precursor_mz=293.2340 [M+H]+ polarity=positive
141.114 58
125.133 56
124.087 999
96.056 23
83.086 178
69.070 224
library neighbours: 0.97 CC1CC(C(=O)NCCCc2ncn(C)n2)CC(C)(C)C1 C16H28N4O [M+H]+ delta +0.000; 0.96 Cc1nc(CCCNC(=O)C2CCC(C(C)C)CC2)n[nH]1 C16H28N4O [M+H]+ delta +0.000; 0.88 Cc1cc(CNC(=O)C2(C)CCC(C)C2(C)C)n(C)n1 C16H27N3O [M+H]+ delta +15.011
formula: C16H28N4O
fragments: 141.114 C6H13N4+, 125.133 C9H17+, 124.087 C6H10N3+, 83.086 C6H11+, 69.070 C5H9+
smiles: CC1CC(C(=O)NCCCc2ncnn2C)CC(C)(C)C1
instrument: Bruker timsTOF Pro 2
collision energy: 40 eV
ccs: 180.5
